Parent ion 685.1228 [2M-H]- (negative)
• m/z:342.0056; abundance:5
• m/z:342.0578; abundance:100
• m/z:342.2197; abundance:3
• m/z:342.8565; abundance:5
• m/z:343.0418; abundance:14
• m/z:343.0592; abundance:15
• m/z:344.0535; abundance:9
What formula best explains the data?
C13H17N3O4S2
Instrument:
Bruker timsTOF Pro 2
CE:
20/40/60 eV combined
CCS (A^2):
256.0
